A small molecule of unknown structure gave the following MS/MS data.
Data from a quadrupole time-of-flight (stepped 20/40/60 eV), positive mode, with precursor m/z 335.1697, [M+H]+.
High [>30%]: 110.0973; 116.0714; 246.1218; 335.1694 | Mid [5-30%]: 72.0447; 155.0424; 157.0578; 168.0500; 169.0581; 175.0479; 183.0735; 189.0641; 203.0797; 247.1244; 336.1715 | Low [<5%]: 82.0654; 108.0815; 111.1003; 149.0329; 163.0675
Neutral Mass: 334.1617
Formula: C14H21F3N4O2
Smiles: C(CN1CCC(c2nc(C(F)(F)F)c[nH]2)CC1)OC(=O)N(C)C
